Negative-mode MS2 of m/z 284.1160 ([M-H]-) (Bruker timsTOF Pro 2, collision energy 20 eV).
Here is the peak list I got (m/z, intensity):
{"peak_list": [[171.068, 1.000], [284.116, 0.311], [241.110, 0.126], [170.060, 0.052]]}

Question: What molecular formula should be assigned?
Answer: C14H15N5O2
Question: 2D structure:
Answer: Cc1cc(-c2noc(C(C)(C)C(N)=O)n2)cc2nc[nH]c12
